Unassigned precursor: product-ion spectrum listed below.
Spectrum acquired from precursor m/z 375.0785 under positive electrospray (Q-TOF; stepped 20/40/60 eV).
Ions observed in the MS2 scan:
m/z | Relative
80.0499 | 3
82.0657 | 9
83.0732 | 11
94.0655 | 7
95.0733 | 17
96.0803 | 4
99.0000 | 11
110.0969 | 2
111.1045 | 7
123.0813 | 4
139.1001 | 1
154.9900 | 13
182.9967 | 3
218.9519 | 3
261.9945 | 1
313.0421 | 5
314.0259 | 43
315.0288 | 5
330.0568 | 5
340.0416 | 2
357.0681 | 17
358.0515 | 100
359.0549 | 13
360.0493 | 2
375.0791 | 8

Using [M+H]+, the arithmetic 375.0785 - 1.0073 gives 374.0712 Da for M.
formula_candidates=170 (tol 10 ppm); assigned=C15H19ClN2O5S; error=+2.4 ppm; rdbe=7
Annotated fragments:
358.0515 C15H17ClNO5S+, loss of ammonia (H3N)
357.0681 C15H18ClN2O4S+, loss of water (H2O)
314.0259 C13H13ClNO4S+, loss of C2H7NO
154.9900 C7H4ClO2+, loss of C8H16N2O3S
95.0733 C6H9N+, loss of C9H11ClNO5S
Our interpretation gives 4-{[4-(carbamoylmethyl)azepan-1-yl]sulfonyl}-2-chlorobenzoic acid (C15H19ClN2O5S): NC(=O)CC1CCCN(S(=O)(=O)c2ccc(C(=O)O)c(Cl)c2)CC1
Can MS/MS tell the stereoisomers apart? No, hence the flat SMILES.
